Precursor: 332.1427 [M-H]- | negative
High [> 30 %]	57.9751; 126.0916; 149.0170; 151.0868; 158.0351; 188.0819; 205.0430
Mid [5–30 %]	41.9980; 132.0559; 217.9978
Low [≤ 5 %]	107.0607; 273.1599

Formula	C17H23N3O2S
Smiles	CCC(=O)Nc1cccc(NC(=S)NC(=O)C2CCCCC2)c1
Instrument	Orbitrap ID-X
Collision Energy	60% (normalized)
